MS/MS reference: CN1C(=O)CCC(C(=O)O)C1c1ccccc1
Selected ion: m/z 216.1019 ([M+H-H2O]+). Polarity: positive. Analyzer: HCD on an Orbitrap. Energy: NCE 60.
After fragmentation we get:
mz,intensity
58.028,48
91.054,39
115.054,100
128.061,42
129.070,40
143.049,53
